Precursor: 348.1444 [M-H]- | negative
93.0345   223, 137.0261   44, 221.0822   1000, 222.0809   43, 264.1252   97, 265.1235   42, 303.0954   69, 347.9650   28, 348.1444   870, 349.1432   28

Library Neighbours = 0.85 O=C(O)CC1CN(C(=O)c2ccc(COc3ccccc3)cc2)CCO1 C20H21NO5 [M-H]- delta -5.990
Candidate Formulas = C11H26ClF2N5OS (+0.6 ppm), C10H26F2N5O2PS (+1.1 ppm), C18H23NO6 (-2.5 ppm), C16H23ClF3N3 (-4.5 ppm), C12H21F2N7OS (+5.8 ppm); 55 CHNOPSFCl formulas within 10 ppm
Formula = C18H23NO6
Precursor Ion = C18H22NO6-
Smiles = N1(C(=O)c2ccccc2OCC2CCCO2)CCOC(CC(=O)O)C1
Instrument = Bruker timsTOF Pro 2
Collision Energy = 20 eV
Ccs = 189.9
